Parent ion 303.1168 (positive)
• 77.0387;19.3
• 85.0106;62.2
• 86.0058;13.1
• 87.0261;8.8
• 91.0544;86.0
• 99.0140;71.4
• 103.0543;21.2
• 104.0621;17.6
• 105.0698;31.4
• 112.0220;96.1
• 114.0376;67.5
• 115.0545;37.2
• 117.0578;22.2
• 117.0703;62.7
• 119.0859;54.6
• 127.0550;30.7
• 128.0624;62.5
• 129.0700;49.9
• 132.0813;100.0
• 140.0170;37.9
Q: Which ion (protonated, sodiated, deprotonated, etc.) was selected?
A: [M+H]+
Q: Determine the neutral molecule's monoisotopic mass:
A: 302.1089
Q: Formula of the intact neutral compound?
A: C16H18N2O2S
Q: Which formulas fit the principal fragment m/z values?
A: 132.0813 C9H10N+, 128.0624 C10H8+, 119.0859 C9H11+, 117.0703 C9H9+, 114.0376 C5H8NS+, 112.0220 C5H6NS+, 99.0140 C4H5NS+, 91.0544 C7H7+
Q: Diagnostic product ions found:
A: 91.0544 = benzyl/tropylium
Q: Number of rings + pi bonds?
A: 9
Q: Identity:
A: [2-(4-ethyl-1,3-thiazole-5-carbonyl)-1,2,3,4-tetrahydroisoquinolin-1-yl]methanol
Q: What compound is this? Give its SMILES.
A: CCc1ncsc1C(=O)N1CCc2ccccc2C1CO
Q: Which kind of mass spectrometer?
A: Bruker timsTOF Pro 2
Q: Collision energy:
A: 60 eV
Q: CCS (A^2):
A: 168.8
